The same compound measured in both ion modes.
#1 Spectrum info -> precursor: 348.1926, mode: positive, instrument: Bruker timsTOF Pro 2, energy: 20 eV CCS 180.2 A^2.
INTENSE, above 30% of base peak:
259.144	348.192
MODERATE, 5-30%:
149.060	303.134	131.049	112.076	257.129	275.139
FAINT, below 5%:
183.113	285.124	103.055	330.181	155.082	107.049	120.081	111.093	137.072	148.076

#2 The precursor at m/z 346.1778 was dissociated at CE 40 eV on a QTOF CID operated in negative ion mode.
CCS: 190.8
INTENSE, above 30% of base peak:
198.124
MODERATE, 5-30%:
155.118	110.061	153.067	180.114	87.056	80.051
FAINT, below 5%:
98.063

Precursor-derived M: 347.1853 from 348.1926 as [M+H]+; 347.1851 from 346.1778 as [M-H]-.
Formula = C18H25N3O4
Fragments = from the [M-H]- precursor, 198.124 C9H16N3O2-, 180.114 C9H14N3O-, 155.118 C8H15N2O-, 153.067 C7H9N2O2-, 110.061 C6H8NO-
Smiles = C(=O)(N(C)C)N1CCC(C(=O)NCC(C(=O)O)c2ccccc2)CC1
